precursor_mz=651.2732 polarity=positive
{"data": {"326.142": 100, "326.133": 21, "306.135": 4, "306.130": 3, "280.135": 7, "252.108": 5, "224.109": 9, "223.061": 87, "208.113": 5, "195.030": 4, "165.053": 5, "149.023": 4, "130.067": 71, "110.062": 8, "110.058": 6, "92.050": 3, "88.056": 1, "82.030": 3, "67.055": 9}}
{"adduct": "[2M+H]+", "formula": "C16H20FNO5", "fragments": "208.113 C12H15FNO+; 165.053 C9H9O3+; 149.023 C8H5O3+; 130.067 C6H9FNO+; 67.055 C5H7+", "smiles": "CCOc1cc(C(=O)N2CC(C)C(F)C2)ccc1OCC(=O)O", "instrument": "Bruker timsTOF Pro 2", "collision_energy": "60 eV", "ccs": "236.3"}
